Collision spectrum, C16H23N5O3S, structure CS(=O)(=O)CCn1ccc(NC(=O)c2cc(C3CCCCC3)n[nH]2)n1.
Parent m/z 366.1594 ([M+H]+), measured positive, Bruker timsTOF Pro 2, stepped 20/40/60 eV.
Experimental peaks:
177.1034	100
366.1605	56
348.1505	15
190.0655	10
241.1330	4
Ion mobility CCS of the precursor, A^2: 192.7
